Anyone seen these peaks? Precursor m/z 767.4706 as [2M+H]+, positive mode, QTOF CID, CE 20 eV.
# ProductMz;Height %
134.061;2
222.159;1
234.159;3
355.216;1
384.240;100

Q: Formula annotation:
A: C21H29N5O2
Q: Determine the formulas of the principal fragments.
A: 384.240 C21H30N5O2+
Q: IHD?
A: 10
Q: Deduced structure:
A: c1cc(C(=O)NCC2CC(=O)N(C(C)(C)C)C2c2cnn(C)c2)c(C2CC2)[nH]1
